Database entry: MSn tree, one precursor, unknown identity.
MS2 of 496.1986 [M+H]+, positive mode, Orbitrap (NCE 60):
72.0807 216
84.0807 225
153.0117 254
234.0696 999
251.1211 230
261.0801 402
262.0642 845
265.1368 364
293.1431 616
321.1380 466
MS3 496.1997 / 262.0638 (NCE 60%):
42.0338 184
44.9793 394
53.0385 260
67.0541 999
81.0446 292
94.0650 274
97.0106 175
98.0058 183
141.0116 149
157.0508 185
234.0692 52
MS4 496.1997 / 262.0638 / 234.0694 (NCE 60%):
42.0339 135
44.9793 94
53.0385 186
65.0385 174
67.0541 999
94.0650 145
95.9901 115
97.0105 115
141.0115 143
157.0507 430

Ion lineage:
C23H29F3N5O2S+, minus C11H17F3N2 gives C12H12N3O2S+, minus CO gives C11H12N3OS+
Q: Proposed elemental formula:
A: C23H28F3N5O2S
Q: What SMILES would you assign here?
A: O=C(NCCC)C1CCCN(c2ccc(SCC(=O)NCc3ccc(C(F)(F)F)cc3)nn2)C1
